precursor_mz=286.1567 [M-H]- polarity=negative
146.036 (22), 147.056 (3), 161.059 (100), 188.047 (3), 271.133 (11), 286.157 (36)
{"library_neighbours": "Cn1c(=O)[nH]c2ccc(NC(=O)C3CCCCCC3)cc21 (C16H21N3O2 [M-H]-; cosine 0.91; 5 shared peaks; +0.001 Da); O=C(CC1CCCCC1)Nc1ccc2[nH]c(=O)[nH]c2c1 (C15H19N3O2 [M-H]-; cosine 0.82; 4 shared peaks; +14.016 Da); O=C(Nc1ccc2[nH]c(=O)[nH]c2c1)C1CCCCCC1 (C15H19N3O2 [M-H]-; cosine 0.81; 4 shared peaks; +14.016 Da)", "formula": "C16H21N3O2", "fragments": "271.133 C15H17N3O2-; 146.036 C7H4N3O-", "smiles": "Cn1c(=O)[nH]c2ccc(NC(=O)CCC3CCCC3)cc21", "instrument": "Bruker timsTOF Pro 2", "collision_energy": "40 eV", "ccs": "176.1"}
